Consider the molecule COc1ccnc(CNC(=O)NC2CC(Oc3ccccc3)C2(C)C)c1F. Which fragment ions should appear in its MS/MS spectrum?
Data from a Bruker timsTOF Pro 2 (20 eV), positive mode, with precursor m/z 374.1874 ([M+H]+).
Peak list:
140.0514 : 7 / 157.0780 : 100 / 183.0573 : 84 / 192.1391 : 5 / 374.1884 : 16
Ion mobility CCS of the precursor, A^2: 197.7
